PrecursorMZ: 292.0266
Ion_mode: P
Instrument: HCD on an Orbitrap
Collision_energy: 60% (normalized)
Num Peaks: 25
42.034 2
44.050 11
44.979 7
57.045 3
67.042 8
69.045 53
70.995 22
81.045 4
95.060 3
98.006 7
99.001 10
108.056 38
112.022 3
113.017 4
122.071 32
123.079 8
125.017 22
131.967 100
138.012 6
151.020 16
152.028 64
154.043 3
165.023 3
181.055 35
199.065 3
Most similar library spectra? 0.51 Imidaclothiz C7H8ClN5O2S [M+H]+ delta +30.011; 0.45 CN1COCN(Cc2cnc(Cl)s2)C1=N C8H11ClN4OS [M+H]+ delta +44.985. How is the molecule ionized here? [M+H]+. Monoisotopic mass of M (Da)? 291.0193. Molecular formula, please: C8H10ClN5O3S. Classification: Organoheterocyclic compounds > Azoles > Thiazoles. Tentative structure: c1(CN2COCN(C)C2=N[N+](=O)[O-])cnc(Cl)s1. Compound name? Thiamethoxam.
